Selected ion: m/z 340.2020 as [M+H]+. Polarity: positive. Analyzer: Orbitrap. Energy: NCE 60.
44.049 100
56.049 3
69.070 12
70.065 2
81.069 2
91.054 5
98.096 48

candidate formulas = C20H25N3O2 (+0.1 ppm), C12H27ClFN7O (-0.7 ppm), C15H25F4N3O (+4.0 ppm), C13H22FN9O (+4.7 ppm), C18H30NO3P (-4.7 ppm); 14 CHNOPSFCl formulas within 5 ppm
formula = C20H25N3O2
precursor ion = C20H26N3O2+
fragments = 98.096 C6H12N+; 91.054 C7H7+; 69.070 C5H9+; 44.049 C2H6N+
smiles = Cc1cccc(OCC2CCCN(C(=O)NCc3ccccc3)C2)n1
